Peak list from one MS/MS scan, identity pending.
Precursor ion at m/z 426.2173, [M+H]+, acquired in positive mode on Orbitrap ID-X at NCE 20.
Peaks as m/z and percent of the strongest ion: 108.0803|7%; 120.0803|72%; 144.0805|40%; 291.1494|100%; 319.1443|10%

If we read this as [M+H]+, the neutral should be 426.2173 - 1.0073 = 425.2100 Da.
With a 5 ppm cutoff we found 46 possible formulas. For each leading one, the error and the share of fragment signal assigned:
C17H25F2N9O2 +0.2 ppm, 100%
C27H27N3O2 -0.7 ppm, 100%
C20H27N9S -2.3 ppm, 100%
C21H33Cl2N5 -3.0 ppm, 100%
C24H28FN3O3 -3.4 ppm, 100%
Product-ion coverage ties C27H27N3O2 with C20H27N9S; formula assigned as C27H27N3O2 (-0.7 ppm, RDBE 16).
Sub-formulas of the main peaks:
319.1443 C20H19N2O2+, loss of C7H9N
291.1494 C19H19N2O+, loss of C8H9NO
144.0805 C10H10N+, loss of C17H18N2O2
120.0803 C8H10N+, loss of C19H18N2O2; phenylalanine immonium
108.0803 C7H10N+, loss of C20H18N2O2
Confirmed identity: pf74, C27H27N3O2, Cc1[nH]c2ccccc2c1CC(=O)NC(Cc1ccccc1)C(=O)N(C)c1ccccc1
Name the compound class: Carboxylic acids and derivatives / Amino acids, peptides, and analogues
